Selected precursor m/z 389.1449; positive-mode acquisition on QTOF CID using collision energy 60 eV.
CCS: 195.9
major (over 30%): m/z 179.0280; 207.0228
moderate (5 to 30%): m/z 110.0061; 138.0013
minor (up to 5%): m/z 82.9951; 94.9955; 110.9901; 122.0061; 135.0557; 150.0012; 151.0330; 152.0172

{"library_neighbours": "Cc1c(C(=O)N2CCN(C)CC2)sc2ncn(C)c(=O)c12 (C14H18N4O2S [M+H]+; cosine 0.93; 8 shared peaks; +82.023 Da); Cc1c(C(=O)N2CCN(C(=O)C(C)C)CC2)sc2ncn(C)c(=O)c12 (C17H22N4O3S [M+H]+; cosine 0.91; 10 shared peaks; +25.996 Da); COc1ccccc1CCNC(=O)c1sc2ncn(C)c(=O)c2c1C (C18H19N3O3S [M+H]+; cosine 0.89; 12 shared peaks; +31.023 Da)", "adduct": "[M+H]+", "formula": "C19H21FN4O2S", "precursor_ion": "C19H22FN4O2S+", "name": "N-[2-(dimethylamino)-2-(3-fluorophenyl)ethyl]-3,5-dimethyl-4-oxo-3H,4H-thieno[2,3-d]pyrimidine-6-carboxamide", "smiles": "Cc1c(C(=O)NCC(c2cccc(F)c2)N(C)C)sc2ncn(C)c(=O)c12"}
